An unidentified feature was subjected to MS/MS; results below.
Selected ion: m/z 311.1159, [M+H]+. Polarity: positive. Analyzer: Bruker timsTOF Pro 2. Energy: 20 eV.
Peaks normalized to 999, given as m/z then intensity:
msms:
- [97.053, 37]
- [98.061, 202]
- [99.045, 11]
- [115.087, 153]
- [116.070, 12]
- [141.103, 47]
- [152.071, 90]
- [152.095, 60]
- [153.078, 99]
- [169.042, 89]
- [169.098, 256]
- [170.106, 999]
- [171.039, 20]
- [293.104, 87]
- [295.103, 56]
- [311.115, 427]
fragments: 170.106 C8H14N2O2+; 169.098 C8H13N2O2+; 98.061 C5H8NO+
formula: C15H19ClN2O3
rdbe: 7
groups: amide; lactam; benzene ring; aryl chloride
smiles: Cc1cc(Cl)ccc1OC(C)C(=O)NC1CCC(=O)NC1
name: 2-(4-chloro-2-methylphenoxy)-N-(6-oxopiperidin-3-yl)propanamide
